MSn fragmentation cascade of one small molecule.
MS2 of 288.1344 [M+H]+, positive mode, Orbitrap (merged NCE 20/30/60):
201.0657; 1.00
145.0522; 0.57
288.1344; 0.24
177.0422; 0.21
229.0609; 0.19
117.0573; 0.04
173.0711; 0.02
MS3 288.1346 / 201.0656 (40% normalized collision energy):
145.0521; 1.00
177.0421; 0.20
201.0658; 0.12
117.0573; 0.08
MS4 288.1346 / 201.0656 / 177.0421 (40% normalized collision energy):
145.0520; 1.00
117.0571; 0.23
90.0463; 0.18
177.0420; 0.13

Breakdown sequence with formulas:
C15H18N3O3+, minus C4H9NO gives C11H9N2O2+
Which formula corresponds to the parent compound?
C15H17N3O3
In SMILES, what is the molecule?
CC(C)NC(=O)CNC(=O)c1ccnc(-c2ccco2)c1
